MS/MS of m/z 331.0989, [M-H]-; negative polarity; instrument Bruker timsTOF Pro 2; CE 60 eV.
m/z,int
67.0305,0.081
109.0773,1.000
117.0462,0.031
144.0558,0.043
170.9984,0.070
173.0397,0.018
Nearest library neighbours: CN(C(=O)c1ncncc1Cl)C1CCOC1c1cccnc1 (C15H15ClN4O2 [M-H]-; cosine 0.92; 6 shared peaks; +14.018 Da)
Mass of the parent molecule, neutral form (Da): 332.1055
What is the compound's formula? C14H16N6O2S
Note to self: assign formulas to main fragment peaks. 109.0773 C6H9N2-; 67.0305 C3H3N2-
What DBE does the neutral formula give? 10
Enter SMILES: CC(C)n1cc(S(=O)(=O)Nc2ncn(-c3ccccc3)n2)cn1
